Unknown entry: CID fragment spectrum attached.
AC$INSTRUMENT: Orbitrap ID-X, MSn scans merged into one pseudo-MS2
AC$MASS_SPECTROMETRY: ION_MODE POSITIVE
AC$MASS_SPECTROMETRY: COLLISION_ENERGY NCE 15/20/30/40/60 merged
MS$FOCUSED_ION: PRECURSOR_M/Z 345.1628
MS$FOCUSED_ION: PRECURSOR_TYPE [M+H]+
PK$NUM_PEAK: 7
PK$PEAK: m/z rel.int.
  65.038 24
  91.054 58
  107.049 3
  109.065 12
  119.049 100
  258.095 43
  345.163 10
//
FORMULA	C19H24N2O2S
GROUPS	amide, tertiary amine, benzene ring, morpholine, thiophene
SMILES	c1csc(C(C(C)NC(=O)c2ccccc2C)N2CCOCC2)c1
